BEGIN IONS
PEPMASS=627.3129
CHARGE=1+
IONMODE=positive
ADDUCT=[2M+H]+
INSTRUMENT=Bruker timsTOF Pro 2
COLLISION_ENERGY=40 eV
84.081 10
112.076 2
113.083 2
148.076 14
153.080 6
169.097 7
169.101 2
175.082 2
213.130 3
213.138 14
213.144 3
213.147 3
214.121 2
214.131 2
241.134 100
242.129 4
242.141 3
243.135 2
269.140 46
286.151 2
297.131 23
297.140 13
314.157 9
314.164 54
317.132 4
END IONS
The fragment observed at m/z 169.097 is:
C8H13N2O2+
Deduce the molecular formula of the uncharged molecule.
C16H19N5O2
Hydrogen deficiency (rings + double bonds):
10
Assigned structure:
NC(=O)C1(NC(=O)Cn2cc(-c3ccccc3)nn2)CCCC1
